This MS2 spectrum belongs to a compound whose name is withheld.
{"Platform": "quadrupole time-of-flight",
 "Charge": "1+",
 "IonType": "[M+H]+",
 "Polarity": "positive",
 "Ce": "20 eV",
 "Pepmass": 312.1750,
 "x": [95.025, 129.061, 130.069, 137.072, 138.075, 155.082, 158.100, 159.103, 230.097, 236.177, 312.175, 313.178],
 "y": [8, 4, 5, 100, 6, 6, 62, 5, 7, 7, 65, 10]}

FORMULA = C15H25N3O2S
RDBE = 5
SMILES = N1(C(=O)c2cnn(C(C)C)c2)CCS(=O)C(CC)(CC)C1
